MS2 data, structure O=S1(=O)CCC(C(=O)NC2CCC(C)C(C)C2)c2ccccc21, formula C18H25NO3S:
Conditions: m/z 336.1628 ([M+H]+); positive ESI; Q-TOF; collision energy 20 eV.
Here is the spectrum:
336.1629 100
226.0538 62
209.0273 72
181.0327 51
111.1175 6
Collision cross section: 181.6
